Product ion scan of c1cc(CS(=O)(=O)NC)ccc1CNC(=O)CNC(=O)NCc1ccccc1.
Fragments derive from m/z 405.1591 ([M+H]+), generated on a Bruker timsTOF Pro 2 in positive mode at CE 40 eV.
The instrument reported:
- > 30 %: 120.0815,160.0765,177.1028,198.0588
- 5–30 %: 91.0547,104.0625,118.0659,119.0501,120.0575,121.0650,167.0172,200.0564
- ≤ 5 %: 93.0703,115.0555,132.0821,134.0973,191.0818,203.0803,215.0849
